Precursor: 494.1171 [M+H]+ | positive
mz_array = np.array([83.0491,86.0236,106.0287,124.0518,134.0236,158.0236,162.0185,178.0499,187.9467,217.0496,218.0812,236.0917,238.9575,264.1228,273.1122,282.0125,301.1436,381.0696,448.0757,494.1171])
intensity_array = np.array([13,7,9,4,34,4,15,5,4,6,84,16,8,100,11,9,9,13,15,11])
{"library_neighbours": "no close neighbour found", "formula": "C23H28BrNO6", "smiles": "CCOC(=O)C1=C(N)OC2=C(C(=O)CC(C)(C)C2)C1c1cc(Br)c(OC)c(OCC)c1", "instrument": "Orbitrap ID-X, MSn scans merged into one pseudo-MS2", "collision_energy": "merged NCE 20/30/40/60"}
